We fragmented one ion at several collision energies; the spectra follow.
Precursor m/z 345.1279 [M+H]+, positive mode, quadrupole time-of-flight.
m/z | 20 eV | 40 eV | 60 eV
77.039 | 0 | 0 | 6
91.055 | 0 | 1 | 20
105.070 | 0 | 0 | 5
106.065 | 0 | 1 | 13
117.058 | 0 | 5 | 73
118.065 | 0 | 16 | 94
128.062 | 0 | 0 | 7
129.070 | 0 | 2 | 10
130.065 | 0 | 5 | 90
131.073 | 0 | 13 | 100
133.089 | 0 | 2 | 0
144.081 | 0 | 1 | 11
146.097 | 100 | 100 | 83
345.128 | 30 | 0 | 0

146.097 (C10H12N+) is most intense at low collision energy but is overtaken by 131.073 (C9H9N+) at high collision energy.
Fragments	146.097 C10H12N+, 144.081 C10H10N+, 131.073 C9H9N+, 130.065 C9H8N+, 129.070 C10H9+, 118.065 C8H8N+, 117.058 C8H7N+, 106.065 C7H8N+
Formula	C18H20N2O3S
Smiles	CC1Cc2ccccc2N1CC(=O)Nc1cccc(S(C)(=O)=O)c1
